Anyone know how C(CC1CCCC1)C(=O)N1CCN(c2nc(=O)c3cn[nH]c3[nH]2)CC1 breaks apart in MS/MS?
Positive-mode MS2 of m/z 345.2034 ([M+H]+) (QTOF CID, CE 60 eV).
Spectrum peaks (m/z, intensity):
m/e | 77.039 | 79.055 | 81.070 | 91.054 | 105.070 | 107.087 | 110.035 | 122.072 | 134.035 | 135.031 | 136.052 | 148.088 | 150.067 | 152.057 | 161.046 | 162.078 | 176.058 | 178.073 | 204.088 | 221.114
Abundance | 8 | 35 | 5 | 8 | 2 | 3 | 14 | 9 | 7 | 40 | 7 | 6 | 3 | 6 | 22 | 10 | 4 | 100 | 35 | 12
